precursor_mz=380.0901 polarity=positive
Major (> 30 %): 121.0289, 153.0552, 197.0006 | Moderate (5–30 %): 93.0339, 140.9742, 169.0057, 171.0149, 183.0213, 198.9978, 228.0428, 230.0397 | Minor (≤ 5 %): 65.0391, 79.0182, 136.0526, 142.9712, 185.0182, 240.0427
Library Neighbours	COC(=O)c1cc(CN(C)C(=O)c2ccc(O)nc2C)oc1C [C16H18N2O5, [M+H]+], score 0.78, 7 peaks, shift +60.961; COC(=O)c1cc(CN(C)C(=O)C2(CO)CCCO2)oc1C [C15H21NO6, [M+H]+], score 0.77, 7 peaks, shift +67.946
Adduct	[M+H]+
Candidate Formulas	C18H18ClNO6 (+1.5 ppm), C13H27Cl2NO3S2 (+5.0 ppm), C9H17ClF3N7O2S (+6.1 ppm); 147 CHNOPSFCl formulas within 10 ppm
Formula	C18H18ClNO6
Precursor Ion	C18H19ClNO6+
Fragments	228.0428 C10H11ClNO3+, 197.0006 C9H6ClO3+, 183.0213 C9H8ClO2+, 169.0057 C8H6ClO2+, 153.0552 C8H9O3+, 140.9742 C6H2ClO2+, 121.0289 C7H5O2+, 93.0339 C6H5O+
Rdbe	10
Smiles	COC(=O)c1cc(CN(C)C(=O)c2cc(Cl)c3c(c2)OCCO3)oc1C
Instrument	Bruker timsTOF Pro 2
Collision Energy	20/40/60 eV combined
Ccs	189.7
